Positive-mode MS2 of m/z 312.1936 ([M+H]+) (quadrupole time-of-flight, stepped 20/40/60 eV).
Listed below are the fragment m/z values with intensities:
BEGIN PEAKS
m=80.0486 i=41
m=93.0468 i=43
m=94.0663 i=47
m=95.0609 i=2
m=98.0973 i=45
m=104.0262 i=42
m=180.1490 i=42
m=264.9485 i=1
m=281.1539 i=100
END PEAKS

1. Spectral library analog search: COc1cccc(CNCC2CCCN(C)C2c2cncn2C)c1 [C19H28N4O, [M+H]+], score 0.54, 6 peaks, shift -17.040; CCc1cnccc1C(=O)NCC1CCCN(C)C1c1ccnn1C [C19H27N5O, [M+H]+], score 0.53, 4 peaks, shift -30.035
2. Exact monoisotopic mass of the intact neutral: 311.1858
3. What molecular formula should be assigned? C16H21N7
4. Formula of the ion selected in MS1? C16H22N7+
5. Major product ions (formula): 281.1539 C15H17N6+; 98.0973 C6H12N+; 94.0663 C6H8N+
6. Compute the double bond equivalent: 10
7. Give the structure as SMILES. CN1CCCC(CNc2cnc(C#N)cn2)C1c1ccnn1C
